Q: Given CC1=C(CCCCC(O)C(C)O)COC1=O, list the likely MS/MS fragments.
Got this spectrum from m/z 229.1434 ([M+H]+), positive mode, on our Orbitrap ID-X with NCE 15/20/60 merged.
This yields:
**tall** 211.1333,193.1225
**medium** 175.1119,169.0861,167.1067,165.1275,147.1168,139.0754,107.0853,91.0541,81.0696,79.0540,67.0540,55.0541,43.0178
